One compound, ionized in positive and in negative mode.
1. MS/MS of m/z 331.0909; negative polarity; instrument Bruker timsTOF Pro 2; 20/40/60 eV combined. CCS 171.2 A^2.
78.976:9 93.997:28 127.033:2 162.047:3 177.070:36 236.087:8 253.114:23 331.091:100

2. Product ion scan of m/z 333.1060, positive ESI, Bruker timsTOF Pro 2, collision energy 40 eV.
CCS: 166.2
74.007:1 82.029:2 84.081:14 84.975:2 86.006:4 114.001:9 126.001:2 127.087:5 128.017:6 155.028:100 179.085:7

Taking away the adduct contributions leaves 332.0982 from 331.0909 as [M-H]-, 332.0987 from 333.1060 as [M+H]+.
Formula: C12H20N4O3S2
Fragments: from the [M-H]- precursor, 253.114 C11H17N4OS-, 236.087 C11H14N3OS-, 177.070 C6H13N2O2S-, 93.997 CH4NO2S-
Smiles: CNc1snc(C)c1C(=O)N1CCCC(NS(C)(=O)=O)C1
Name: N-{1-[3-methyl-5-(methylamino)-1,2-thiazole-4-carbonyl]piperidin-3-yl}methanesulfonamide
